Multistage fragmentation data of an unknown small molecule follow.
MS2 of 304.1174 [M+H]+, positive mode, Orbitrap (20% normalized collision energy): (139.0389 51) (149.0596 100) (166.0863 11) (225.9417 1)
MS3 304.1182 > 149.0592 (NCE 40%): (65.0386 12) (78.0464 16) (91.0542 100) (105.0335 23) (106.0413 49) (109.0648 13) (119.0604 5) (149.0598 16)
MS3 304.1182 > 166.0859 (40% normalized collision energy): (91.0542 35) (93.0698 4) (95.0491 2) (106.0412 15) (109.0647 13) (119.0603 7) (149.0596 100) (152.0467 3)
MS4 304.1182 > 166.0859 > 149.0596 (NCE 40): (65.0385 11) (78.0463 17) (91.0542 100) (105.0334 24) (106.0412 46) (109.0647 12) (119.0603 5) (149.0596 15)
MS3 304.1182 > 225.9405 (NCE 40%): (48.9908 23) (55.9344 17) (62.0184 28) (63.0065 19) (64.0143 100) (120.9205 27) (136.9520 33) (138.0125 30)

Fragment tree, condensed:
C16H18NO5+ -(C7H9NO3)-> C9H9O2+
C16H18NO5+ -(C7H6O3)-> C9H12NO2+ -(H3N)-> C9H9O2+
- Give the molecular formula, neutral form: C16H17NO5
- What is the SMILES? COc1ccc(C)cc1C(=O)NCc1cc(C(=O)O)c(C)o1
